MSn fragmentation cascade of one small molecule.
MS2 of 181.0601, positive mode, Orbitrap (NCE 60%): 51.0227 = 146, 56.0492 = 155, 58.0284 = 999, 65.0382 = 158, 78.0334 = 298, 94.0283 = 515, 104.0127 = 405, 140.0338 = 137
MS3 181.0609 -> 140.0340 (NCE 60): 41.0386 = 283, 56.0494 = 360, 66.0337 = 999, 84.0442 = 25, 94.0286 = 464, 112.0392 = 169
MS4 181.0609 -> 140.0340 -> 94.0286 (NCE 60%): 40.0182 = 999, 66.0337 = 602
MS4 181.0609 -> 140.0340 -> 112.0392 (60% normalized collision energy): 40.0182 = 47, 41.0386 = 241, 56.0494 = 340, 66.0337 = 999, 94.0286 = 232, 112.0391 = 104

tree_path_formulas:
C8H9N2O3+ -(C2H3N)-> C6H6NO3+ -(CH2O2)-> C5H4NO+
C8H9N2O3+ -(C2H3N)-> C6H6NO3+ -(CO)-> C5H6NO2+
Adduct	[M+H]+
Formula	C8H8N2O3
Smiles	CNC(=O)c1cccc(C(=O)O)n1
